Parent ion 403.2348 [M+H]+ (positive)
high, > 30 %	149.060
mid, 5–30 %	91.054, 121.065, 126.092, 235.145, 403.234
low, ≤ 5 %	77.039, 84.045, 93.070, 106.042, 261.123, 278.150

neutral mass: 402.2267
formula: C21H30N4O4
diagnostic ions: 77.039 = phenyl
smiles: CCCN1CC(NC(=O)N2CCN(C(=O)c3ccc(C)c(OC)c3)CC2)CC1=O
name: 4-(3-methoxy-4-methylbenzoyl)-N-(5-oxo-1-propylpyrrolidin-3-yl)piperazine-1-carboxamide
instrument: Bruker timsTOF Pro 2
collision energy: 20/40/60 eV combined
ccs: 191.9
